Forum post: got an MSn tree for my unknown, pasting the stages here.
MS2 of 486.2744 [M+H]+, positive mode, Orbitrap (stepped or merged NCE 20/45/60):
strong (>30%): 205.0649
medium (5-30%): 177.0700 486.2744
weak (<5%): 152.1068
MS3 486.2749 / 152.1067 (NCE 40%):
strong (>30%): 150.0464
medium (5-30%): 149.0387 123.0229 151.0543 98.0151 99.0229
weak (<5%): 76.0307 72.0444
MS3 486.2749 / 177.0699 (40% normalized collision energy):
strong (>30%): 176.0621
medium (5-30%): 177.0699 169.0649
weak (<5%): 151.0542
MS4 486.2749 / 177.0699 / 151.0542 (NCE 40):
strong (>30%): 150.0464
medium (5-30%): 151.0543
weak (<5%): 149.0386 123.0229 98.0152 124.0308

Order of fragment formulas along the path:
C30H36N3O3+, minus C21H22N2O2 gives C9H14NO+
C30H36N3O3+, minus C16H27N3O3 gives C14H9+, minus C2H2 gives C12H7+
Elemental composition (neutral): C30H35N3O3. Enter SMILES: O=C(c1c2ccccc2cc2ccccc12)N1CCC(N2CCCC(C(=O)N3CCOCC3)C2)CC1.
